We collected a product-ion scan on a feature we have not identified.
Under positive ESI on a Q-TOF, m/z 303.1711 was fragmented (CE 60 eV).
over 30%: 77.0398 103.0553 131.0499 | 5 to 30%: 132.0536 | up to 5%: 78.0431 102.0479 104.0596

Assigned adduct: [M+H]+. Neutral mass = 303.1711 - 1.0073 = 302.1638 Da.
Entry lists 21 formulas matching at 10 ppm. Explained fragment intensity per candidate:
C17H22N2O3 +2.6 ppm, 100%
C11H23N6O2P +6.0 ppm, 100%
C17H22F4 -6.4 ppm, 94%
Tie-break: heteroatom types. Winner C17H22N2O3 (+2.6 ppm, RDBE 8); runner-up C11H23N6O2P needs more element kinds.
Given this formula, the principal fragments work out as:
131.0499 C9H7O+, loss of C8H16N2O2
103.0553 C8H7+, loss of C9H16N2O3
102.0479 C8H6+, loss of C9H17N2O3
77.0398 C6H5+, loss of C11H18N2O3; phenyl
Cleaved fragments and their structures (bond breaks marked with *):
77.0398 *c1ccc(*)cc1
Note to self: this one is C1(c2ccc(C(=O)N3CCOC(C(=O)NC)C3)cc2)CCC1, C17H22N2O3.
